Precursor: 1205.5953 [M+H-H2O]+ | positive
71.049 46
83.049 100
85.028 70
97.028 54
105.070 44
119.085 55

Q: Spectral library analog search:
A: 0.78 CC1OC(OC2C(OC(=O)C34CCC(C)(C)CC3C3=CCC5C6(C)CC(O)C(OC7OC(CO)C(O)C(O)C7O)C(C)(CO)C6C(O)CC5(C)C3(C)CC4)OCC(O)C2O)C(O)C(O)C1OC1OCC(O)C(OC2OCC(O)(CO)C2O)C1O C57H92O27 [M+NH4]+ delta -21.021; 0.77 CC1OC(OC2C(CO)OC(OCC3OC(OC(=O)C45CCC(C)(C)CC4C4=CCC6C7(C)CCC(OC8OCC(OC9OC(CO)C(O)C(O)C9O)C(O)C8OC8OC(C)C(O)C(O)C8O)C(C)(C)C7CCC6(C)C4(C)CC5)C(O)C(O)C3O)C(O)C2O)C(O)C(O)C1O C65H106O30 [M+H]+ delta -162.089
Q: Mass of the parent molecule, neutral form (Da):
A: 1222.5982
Q: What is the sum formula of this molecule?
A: C58H94O27
Q: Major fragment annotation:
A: 97.028 C5H5O2+, 85.028 C4H5O2+, 83.049 C5H7O+, 71.049 C4H7O+
Q: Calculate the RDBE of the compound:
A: 12
Q: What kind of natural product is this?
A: Terpenoids > Triterpenoids > Oleanane triterpenoids
Q: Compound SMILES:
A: CC1OC(OC2C(O)COC(OC3C(C)OC(OC4C(OC(=O)C56CCC(C)(C)CC5C5=CCC7C8(C)CC(O)C(OC9OC(CO)C(O)C(O)C9O)C(C)(CO)C8C(O)CC7(C)C5(C)CC6)OCC(O)C4O)C(O)C3O)C2O)C(O)C(O)C1O
Q: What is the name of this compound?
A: Mi-saponin A
Q: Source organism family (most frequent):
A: Sapotaceae
Q: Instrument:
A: Orbitrap ID-X
Q: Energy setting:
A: NCE 60%
